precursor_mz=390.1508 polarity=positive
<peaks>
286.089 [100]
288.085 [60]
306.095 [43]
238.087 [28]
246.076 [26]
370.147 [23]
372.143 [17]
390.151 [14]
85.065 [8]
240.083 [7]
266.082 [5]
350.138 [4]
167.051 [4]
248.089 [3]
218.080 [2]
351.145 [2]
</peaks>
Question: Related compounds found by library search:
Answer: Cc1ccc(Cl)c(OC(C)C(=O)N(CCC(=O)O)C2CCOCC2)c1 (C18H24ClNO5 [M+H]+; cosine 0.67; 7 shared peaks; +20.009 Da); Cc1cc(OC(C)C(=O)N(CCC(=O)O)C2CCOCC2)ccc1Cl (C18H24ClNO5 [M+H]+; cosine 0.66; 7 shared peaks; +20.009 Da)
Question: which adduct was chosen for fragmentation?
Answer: [M+H]+
Question: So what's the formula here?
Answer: C18H22F3NO5
Question: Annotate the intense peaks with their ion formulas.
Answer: 372.143 C18H21F3NO4+, 370.147 C18H22F2NO5+, 306.095 C13H15F3NO4+, 288.085 C13H13F3NO3+, 286.089 C13H14F2NO4+, 246.076 C13H12NO4+, 240.083 C12H12F2NO2+, 85.065 C5H9O+
Question: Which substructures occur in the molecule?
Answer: carboxylic acid, amide, benzene ring, trifluoromethyl
Question: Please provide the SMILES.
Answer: CC(Oc1ccccc1C(F)(F)F)C(=O)N(CCC(=O)O)C1CCOCC1
Question: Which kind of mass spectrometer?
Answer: Bruker timsTOF Pro 2
Question: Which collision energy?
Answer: 20 eV
Question: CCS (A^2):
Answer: 181.8
